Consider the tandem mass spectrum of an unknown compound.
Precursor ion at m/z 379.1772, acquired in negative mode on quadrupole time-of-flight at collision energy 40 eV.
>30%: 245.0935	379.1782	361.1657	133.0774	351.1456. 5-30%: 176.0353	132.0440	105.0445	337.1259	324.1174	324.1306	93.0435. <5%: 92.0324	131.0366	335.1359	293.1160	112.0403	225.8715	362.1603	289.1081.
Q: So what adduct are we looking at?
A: [M-H]-
Q: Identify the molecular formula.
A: C21H24N4O3
Q: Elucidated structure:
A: Cc1ccc(C(=O)N2CCOCC2)cc1NC(=O)c1ccc(NC2CC2)nc1
